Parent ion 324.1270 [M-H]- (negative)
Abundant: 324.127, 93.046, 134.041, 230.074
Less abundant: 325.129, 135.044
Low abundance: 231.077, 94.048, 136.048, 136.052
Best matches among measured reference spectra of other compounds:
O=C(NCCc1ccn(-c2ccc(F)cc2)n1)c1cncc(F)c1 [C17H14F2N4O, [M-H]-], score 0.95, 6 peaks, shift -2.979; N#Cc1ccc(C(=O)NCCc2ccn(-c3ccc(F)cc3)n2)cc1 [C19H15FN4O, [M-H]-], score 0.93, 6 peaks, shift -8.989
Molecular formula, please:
C17H16FN5O
Peak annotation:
230.074 C12H9FN3O-, 93.046 C5H5N2-
Which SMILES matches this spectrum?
Cc1nnccc1C(=O)NCCc1ccn(-c2ccc(F)cc2)n1
Instrument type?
Bruker timsTOF Pro 2
Energy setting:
20 eV
Collision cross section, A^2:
184.8
